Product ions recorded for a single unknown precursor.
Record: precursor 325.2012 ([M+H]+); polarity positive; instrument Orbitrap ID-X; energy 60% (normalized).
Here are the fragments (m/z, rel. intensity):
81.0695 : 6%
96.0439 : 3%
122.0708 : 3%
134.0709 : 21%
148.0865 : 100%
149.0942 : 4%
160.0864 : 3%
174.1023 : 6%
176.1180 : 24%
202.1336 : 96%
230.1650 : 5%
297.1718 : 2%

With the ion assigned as [M+H]+, the free molecule has mass 325.2012 - 1.0073 = 324.1939.
formula_candidates=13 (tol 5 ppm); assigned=C19H24N4O; error=-3.4 ppm; rdbe=10
Here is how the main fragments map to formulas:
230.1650 C14H20N3+, loss of C5H5NO
202.1336 C12H16N3+, loss of C7H9NO
176.1180 C10H14N3+, loss of C9H11NO
174.1023 C10H12N3+, loss of C9H13NO
149.0942 C8H11N3+, loss of C11H14NO
148.0865 C8H10N3+, loss of C11H15NO
134.0709 C7H8N3+, loss of C12H17NO
122.0708 C6H8N3+, loss of C13H17NO
81.0695 C6H9+, loss of C13H16N4O
The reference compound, c1cc(OCC2CCCN(c3cc(C4CCC4)ncn3)C2)ccn1, has the formula C19H24N4O.
